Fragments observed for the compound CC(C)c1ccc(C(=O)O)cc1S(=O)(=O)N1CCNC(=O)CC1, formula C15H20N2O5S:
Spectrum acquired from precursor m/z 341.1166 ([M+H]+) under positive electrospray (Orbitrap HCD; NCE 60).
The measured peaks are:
(55.0176, 22)
(91.0540, 99)
(104.0255, 18)
(105.0696, 10)
(115.0541, 100)
(116.0619, 31)
(117.0697, 12)
(119.0854, 15)
(131.0490, 21)
(135.0263, 30)
(135.0443, 13)
(144.0570, 20)
(145.0647, 14)
(149.0056, 24)
(153.0368, 25)
(163.0211, 13)
(166.0085, 45)
(167.0164, 12)
(168.9957, 15)
(209.0274, 10)
